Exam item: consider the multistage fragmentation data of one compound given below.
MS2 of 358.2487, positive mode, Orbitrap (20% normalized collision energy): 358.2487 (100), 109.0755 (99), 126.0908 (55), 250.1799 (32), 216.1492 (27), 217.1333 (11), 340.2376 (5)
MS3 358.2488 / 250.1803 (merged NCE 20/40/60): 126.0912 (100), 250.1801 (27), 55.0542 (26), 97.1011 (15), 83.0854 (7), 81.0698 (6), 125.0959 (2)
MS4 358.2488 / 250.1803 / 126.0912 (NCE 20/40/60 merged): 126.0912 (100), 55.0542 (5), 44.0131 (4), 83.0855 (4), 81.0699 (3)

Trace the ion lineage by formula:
C21H32N3O2+, minus C6H8N2 gives C15H24NO2+, minus C8H12O gives C7H12NO+
Adduct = [M+H]+
Formula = C21H31N3O2
Smiles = O=C(CC1CCCCC1)NC1CCC(C(=O)NCc2ccccn2)CC1
Name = 4-(2-cyclohexylacetamido)-N-[(pyridin-2-yl)methyl]cyclohexane-1-carboxamide
